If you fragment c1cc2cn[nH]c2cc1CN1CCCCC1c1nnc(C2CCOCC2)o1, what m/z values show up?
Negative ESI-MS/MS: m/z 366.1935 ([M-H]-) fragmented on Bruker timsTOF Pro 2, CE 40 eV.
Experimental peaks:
212.119:1000 <C13H14N3->
130.054:574 <C8H6N2->
153.067:135 <C7H9N2O2->
